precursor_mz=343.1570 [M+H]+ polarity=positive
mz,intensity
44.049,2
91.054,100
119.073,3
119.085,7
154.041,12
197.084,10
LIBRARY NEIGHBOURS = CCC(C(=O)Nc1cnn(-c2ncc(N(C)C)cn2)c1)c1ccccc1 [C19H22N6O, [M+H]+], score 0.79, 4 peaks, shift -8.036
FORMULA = C20H23ClN2O
FRAGMENTS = 197.084 C10H14ClN2+; 154.041 C8H9ClN+; 119.085 C9H11+; 91.054 C7H7+
DIAGNOSTIC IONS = 91.054 = benzyl/tropylium
SMILES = c1c(Cl)cccc1N1CCN(C(=O)C(CC)c2ccccc2)CC1
INSTRUMENT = Orbitrap ID-X
COLLISION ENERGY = NCE 60%
